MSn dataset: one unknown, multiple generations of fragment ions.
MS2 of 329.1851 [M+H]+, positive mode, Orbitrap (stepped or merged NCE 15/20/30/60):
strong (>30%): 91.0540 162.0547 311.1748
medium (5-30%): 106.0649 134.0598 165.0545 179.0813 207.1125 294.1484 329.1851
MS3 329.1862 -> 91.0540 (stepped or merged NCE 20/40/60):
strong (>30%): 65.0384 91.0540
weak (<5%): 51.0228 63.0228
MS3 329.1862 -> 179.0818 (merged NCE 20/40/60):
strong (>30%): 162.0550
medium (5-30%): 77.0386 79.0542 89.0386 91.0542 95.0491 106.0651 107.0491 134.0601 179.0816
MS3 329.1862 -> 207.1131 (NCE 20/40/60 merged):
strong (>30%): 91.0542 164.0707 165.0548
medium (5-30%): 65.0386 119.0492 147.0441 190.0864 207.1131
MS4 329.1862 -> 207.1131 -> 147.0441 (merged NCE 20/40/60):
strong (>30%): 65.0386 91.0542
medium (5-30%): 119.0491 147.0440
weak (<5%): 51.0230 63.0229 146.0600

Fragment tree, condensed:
C19H25N2O3+ -(C12H18N2O3)-> C7H7+
C19H25N2O3+ -(C10H14O)-> C9H11N2O2+
C19H25N2O3+ -(C8H10O)-> C11H15N2O2+ -(C2H8N2)-> C9H7O2+
Question: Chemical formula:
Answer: C19H24N2O3
Question: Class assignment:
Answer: Benzene and substituted derivatives / Benzoic acids and derivatives
Question: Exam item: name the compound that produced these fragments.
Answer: labetalol
Question: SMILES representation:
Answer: CC(CCc1ccccc1)NCC(O)c1ccc(O)c(C(N)=O)c1
